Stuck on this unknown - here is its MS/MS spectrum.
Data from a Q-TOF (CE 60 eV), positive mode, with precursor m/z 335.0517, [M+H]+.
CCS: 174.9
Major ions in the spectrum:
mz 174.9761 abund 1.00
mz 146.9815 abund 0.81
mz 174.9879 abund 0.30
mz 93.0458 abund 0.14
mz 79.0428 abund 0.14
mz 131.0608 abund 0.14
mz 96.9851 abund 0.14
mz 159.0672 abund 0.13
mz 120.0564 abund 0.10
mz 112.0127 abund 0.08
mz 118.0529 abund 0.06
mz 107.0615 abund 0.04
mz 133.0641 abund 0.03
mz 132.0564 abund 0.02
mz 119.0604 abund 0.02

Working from [M+H]+: M = 335.0517 - 1.0073 = 334.0444 Da.
Formula: C15H9ClF2N4O, +3.4 ppm, RDBE 12 (one of 113 candidates at 10 ppm).
My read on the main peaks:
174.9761 C7H2ClF2O+, loss of C8H8N4
146.9815 C6H2ClF2+, loss of C9H8N4O
112.0127 C6H2F2+, loss of C9H8ClN4O
Which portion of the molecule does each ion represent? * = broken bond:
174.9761 *C(=O)c1ccc(F)c(Cl)c1F
146.9815 *c1ccc(F)c(Cl)c1F
112.0127 *c1ccc(F)c(*)c1F
It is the C15H9ClF2N4O compound drawn as O=C(Nc1ccnn1-c1ccncc1)c1ccc(F)c(Cl)c1F.
